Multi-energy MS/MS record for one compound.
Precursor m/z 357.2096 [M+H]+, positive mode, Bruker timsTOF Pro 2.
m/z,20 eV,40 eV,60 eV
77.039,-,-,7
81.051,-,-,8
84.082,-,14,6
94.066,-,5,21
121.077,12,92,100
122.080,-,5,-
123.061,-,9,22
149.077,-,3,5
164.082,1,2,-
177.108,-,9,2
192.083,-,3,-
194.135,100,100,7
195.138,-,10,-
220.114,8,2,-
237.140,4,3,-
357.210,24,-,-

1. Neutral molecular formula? C20H25FN4O
2. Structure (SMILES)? Cc1cc(F)ccc1C1CCN(C(=O)NC2CCc3cn[nH]c3C2)CC1
